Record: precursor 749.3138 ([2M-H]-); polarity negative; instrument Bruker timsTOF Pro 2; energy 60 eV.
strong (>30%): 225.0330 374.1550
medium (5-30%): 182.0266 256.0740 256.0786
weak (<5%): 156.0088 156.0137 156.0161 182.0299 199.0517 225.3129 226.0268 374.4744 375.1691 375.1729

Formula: C19H25N3O3S
Groups: sulfonamide; urea; benzene ring
Smiles: Cc1ccc(CN(C)C(=O)NC(C)c2ccc(S(N)(=O)=O)cc2)c(C)c1
Name: 3-[(2,4-dimethylphenyl)methyl]-3-methyl-1-[1-(4-sulfamoylphenyl)ethyl]urea
